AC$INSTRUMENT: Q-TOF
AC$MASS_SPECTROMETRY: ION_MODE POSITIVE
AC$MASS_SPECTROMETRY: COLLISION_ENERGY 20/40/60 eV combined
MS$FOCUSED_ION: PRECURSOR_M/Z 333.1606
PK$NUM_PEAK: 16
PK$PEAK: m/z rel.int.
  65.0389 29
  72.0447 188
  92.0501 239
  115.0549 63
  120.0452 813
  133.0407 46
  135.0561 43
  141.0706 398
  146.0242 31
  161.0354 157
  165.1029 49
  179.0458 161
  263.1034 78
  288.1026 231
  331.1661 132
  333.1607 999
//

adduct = [M+H]+
formula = C21H20N2O2
fragments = 288.1026 C19H14NO2+; 141.0706 C11H9+; 120.0452 C7H6NO+; 92.0501 C6H6N+; 72.0447 C3H6NO+
groups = amide, benzene ring
name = N,N-dimethyl-4-[2-(naphthalen-1-yl)acetamido]benzamide
smiles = CN(C)C(=O)c1ccc(NC(=O)Cc2cccc3ccccc23)cc1
